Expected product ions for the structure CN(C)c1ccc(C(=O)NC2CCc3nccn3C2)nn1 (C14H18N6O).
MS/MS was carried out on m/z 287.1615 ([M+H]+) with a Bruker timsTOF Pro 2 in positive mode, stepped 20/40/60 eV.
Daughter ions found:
79.0418 4
81.0449 12
82.0526 13
93.0450 4
94.0654 8
95.0605 5
106.0529 6
109.0760 2
119.0607 7
121.0762 22
122.0601 6
122.0753 4
124.0873 17
150.0666 16
164.0823 58
242.1043 5
269.1520 3
270.1385 3
287.1621 100
